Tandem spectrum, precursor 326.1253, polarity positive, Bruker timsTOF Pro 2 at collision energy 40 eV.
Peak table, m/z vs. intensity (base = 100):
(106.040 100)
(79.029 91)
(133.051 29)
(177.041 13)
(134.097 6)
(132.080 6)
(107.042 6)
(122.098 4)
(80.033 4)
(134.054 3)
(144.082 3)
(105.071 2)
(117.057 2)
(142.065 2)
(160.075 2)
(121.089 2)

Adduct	[M+H]+
Formula	C16H15N5O3
Smiles	Cc1cccc(NC(=O)Cn2c(-c3ncccn3)noc2=O)c1C
